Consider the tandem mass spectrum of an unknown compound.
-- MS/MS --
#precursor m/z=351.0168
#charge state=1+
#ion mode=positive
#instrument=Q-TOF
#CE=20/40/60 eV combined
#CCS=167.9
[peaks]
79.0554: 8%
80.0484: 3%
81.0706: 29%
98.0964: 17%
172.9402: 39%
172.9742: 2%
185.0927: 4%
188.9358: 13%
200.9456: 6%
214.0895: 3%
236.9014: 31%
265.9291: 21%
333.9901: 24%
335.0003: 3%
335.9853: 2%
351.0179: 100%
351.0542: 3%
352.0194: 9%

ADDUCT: [M+H]+
NEUTRAL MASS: 350.0100
PRECURSOR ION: C12H17BrFN2O2S+
FRAGMENTS: 236.9014 C6H3BrFO2S+; 172.9402 C6H3BrF+; 81.0706 C6H9+
FORMULA: C12H16BrFN2O2S
RDBE: 5
GROUPS: primary amine; sulfonamide; benzene ring; aryl fluoride; aryl bromide
SMILES: NCC1CCCC1NS(=O)(=O)c1ccc(F)cc1Br
NAME: N-[2-(aminomethyl)cyclopentyl]-2-bromo-4-fluorobenzene-1-sulfonamide
